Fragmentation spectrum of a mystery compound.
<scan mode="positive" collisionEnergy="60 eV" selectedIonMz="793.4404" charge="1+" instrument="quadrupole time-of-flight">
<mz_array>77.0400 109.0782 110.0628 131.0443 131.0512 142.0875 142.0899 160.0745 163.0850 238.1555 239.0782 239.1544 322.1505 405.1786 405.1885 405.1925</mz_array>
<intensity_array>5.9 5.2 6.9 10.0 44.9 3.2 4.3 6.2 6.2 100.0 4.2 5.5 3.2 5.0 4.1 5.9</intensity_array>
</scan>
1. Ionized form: [2M+H]+
2. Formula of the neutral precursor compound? C22H28N4O3
3. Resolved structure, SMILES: COCCN1C(=O)CC(CNCc2cc3ccccc3o2)C1c1cnn(C)c1C
